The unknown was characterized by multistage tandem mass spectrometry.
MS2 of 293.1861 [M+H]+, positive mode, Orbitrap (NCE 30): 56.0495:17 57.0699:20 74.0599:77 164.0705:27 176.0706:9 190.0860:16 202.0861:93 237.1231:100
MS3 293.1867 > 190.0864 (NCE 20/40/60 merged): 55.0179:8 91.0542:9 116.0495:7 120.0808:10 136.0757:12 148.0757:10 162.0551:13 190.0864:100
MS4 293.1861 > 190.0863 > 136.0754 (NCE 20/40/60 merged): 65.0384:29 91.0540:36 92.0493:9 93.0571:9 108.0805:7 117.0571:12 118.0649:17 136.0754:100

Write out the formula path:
C16H25N2O3+ -(C5H13NO)-> C11H12NO2+ -(C3H2O)-> C8H10NO+
- What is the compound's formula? C16H24N2O3
- Structure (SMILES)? c1cc2c(c(OCC(O)CNC(C)(C)C)c1)CCC(=O)N2
- What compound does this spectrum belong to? Carteolol
